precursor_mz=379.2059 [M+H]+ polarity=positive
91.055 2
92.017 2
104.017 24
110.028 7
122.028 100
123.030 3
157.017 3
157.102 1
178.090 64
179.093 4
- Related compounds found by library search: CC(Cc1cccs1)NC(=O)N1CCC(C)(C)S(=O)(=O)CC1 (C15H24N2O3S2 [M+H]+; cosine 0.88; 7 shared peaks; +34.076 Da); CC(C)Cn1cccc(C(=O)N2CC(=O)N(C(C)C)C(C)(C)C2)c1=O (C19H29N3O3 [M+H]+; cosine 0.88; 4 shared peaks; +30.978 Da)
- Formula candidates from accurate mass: C17H31FN2O4S (-0.6 ppm), C20H30N2O3S (+2.4 ppm), C18H27FN6S (-4.2 ppm), C15H31ClN6OS (+4.7 ppm), C13H30F3N4O3P (-5.7 ppm); 58 CHNOPSFCl formulas within 10 ppm
- What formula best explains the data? C20H30N2O3S
- Mass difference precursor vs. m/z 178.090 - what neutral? C13H15NO
- SMILES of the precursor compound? CC1(C)CCN(C(=O)NCC2CCCC2c2ccccc2)CCS1(=O)=O
- Instrument: Bruker timsTOF Pro 2
- CE: 40 eV
- Collision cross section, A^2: 187.4
